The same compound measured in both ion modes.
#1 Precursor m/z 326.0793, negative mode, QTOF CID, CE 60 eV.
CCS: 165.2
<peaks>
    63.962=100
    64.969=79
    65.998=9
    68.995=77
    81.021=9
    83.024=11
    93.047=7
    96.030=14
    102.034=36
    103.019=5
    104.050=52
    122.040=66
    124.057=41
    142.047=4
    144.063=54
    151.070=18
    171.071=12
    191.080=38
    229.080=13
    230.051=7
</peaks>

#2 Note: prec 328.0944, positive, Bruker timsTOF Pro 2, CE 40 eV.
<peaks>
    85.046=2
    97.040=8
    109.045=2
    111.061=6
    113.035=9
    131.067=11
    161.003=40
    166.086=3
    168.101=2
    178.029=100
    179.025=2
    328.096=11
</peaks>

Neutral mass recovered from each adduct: 327.0866 from 326.0793 as [M-H]-; 327.0871 from 328.0944 as [M+H]+.
- Suggest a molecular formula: C11H16F3N3O3S
- Note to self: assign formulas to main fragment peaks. from the [M+H]+ precursor, 131.067 C7H9F2+; 97.040 C4H5N2O+
- Annotated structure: Cc1onc(N)c1S(=O)(=O)NC1CCC(C(F)(F)F)CC1
